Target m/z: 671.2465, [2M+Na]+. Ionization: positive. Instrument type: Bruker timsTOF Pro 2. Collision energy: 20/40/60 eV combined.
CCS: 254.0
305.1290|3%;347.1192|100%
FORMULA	C16H18F2N2O3
